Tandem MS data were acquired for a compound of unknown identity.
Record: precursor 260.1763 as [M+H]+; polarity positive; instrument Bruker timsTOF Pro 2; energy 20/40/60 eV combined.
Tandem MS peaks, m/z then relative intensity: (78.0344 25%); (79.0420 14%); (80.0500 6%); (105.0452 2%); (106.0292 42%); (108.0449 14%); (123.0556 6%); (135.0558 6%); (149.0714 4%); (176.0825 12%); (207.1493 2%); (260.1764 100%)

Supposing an [M+H]+ ion, M works out to 260.1763 - 1.0073 = 259.1690 Da.
With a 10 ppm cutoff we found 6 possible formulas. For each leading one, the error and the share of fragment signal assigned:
C15H21N3O +2.2 ppm, 98%
C12H22FN3O2 -2.2 ppm, 15%
C8H18FN9 +8.1 ppm, 34%
The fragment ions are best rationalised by C15H21N3O (delta +2.2 ppm, RDBE 7).
Explained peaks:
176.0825 C9H10N3O+, loss of C6H12
149.0714 C8H9N2O+, loss of C7H13N
135.0558 C7H7N2O+, loss of C8H15N
123.0556 C6H7N2O+, loss of C9H15N
108.0449 C6H6NO+, loss of C9H16N2
106.0292 C6H4NO+, loss of C9H18N2
80.0500 C5H6N+, loss of C10H16N2O
79.0420 C5H5N+, loss of C10H17N2O
78.0344 C5H4N+, loss of C10H18N2O
Structural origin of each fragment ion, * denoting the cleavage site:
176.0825 *N(CCC#N)C(=O)c1cccnc1
123.0556 *N(*)C(=O)c1cccnc1
108.0449 *C(=O)c1cccnc1
106.0292 *C(=O)c1cccnc1
The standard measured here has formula C15H21N3O and structure CCC(CC)CN(CCC#N)C(=O)c1cccnc1.
